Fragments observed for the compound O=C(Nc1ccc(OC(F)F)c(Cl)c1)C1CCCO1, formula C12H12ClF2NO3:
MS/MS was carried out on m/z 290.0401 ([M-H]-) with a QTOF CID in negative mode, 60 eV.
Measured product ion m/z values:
over 30%: 167.987, 132.009 [C7H2NO2-]
5 to 30%: 151.991 [C7H3ClNO-], 89.002 [C6HO-], 88.019 [C6H2N-], 140.999
Ion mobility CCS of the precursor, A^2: 161.5
